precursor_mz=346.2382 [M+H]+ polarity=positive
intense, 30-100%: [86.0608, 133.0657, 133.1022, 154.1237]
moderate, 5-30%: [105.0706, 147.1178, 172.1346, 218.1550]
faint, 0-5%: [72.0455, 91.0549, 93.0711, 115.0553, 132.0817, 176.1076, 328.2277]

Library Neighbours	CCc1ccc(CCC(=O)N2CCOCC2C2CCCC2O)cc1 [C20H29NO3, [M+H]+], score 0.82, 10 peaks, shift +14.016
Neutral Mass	345.2304
Candidate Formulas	C21H31NO3 (+1.5 ppm), C16H32ClN5O (+4.0 ppm), C16H31F4NO2 (+5.3 ppm), C18H35NO3S (-8.2 ppm), C19H30F3NO (+8.6 ppm); 14 CHNOPSFCl formulas within 10 ppm
Formula	C21H31NO3
Fragments	218.1550 C14H20NO+, 172.1346 C9H18NO2+, 154.1237 C9H16NO+, 147.1178 C11H15+, 133.1022 C10H13+, 133.0657 C9H9O+, 105.0706 C8H9+, 86.0608 C4H8NO+
Smiles	CC(C)c1ccc(CCC(=O)N2CCOCC2C2CCCC2O)cc1
Instrument	Bruker timsTOF Pro 2
Collision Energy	40 eV
Ccs	180.9
